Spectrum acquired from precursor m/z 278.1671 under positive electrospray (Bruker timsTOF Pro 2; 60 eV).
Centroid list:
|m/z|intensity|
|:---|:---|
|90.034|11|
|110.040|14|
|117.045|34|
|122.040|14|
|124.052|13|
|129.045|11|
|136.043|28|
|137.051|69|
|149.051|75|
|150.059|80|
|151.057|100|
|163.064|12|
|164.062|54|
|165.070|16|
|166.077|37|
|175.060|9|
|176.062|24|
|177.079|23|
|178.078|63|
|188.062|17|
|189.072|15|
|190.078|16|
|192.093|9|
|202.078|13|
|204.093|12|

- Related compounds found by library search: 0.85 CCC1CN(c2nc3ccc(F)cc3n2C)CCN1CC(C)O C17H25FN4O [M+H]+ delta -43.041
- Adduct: [M+H]+
- Formulas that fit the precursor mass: C15H20FN3O (+2.8 ppm), C13H25FNO2P (-3.1 ppm), C15H23N3S (-5.2 ppm), C18H19N3 (+6.9 ppm), C10H23N5O2S (+9.3 ppm); 11 CHNOPSFCl formulas within 10 ppm
- Neutral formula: C15H20FN3O
- State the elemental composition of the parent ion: C15H21FN3O+
- Fragment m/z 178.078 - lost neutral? C6H12O
- Inferred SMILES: Cn1c(N2CCCCC(CO)C2)nc2c(F)cccc21
